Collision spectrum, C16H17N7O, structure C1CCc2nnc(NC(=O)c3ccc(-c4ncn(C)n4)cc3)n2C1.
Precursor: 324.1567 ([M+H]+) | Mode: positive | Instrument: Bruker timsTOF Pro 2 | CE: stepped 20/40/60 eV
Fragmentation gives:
324.1576  69 [C16H18N7O+]
186.0667  100 [C10H8N3O+]
158.0719  53 [C9H8N3+]
143.0484  3
131.0609  7
117.0452  8
115.0422  4
104.0499  3 [C7H6N+]
103.0547  2
90.0344  6 [C6H4N+]
CCS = 184.0
